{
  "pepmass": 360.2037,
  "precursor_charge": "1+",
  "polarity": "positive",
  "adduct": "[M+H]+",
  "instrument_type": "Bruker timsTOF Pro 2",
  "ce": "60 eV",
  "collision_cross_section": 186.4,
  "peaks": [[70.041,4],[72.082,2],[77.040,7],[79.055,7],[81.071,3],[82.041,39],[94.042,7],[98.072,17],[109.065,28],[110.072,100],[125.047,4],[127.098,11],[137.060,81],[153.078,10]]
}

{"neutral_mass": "359.1957", "candidate_formulas": "C17H33Cl2F2N (+1.7 ppm), C18H25N5O3 (+1.9 ppm), C13H23F2N9O (-8.2 ppm); 39 CHNOPSFCl formulas within 10 ppm", "formula": "C18H25N5O3", "fragments": "137.060 C8H9O2+; 110.072 C5H8N3+; 82.041 C3H4N3+", "groups": "methoxy, urea, benzene ring", "smiles": "CCn1ncnc1CNC(=O)N1Cc2ccc(OC)cc2OC(C)(C)C1"}
